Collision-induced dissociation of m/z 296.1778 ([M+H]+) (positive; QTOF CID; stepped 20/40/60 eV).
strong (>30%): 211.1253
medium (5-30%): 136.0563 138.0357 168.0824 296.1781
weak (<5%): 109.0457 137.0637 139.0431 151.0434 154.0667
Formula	C15H22FN3O2
Smiles	CCC(N)C(=O)N1CCN(c2ccc(F)cc2OC)CC1
